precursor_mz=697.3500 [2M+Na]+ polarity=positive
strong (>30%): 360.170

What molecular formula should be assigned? C17H24FN3O3. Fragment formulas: 360.170 C17H24FN3NaO3+. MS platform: Bruker timsTOF Pro 2. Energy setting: 40 eV. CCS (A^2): 266.4.
